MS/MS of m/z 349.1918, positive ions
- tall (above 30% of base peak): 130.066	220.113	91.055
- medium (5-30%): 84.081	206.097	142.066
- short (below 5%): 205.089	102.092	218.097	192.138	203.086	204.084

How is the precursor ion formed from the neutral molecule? [M+H]+
Possible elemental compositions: C13H26FN6O2P (+1.8 ppm), C22H24N2O2 (+2.1 ppm), C12H25FN8OS (-3.1 ppm), C17H30FO4P (-5.9 ppm); 41 CHNOPSFCl formulas within 10 ppm
Empirical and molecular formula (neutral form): C22H24N2O2
SMILES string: O=C(Cc1c[nH]c2ccccc12)N1CCC(OCc2ccccc2)CC1
Which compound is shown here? 1-[4-(benzyloxy)piperidin-1-yl]-2-(1H-indol-3-yl)ethan-1-one
Instrument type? Bruker timsTOF Pro 2
Which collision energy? 40 eV
Collision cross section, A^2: 188.7
